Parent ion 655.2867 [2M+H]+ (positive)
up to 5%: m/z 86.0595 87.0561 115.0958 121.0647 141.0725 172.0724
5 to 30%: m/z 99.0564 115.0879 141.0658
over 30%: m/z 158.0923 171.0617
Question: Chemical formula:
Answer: C15H19F2N3O3
Question: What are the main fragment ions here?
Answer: 171.0617 C9H9F2O+, 158.0923 C6H12N3O2+, 141.0658 C6H9N2O2+, 115.0879 C5H11N2O+, 99.0564 C4H7N2O+
Question: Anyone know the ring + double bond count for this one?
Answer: 7
Question: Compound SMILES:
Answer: CC(NC(=O)N1CCNC(=O)CC1)c1ccc(OC(F)F)cc1
Question: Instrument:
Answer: Bruker timsTOF Pro 2
Question: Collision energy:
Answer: 40 eV
Question: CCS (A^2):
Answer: 229.7
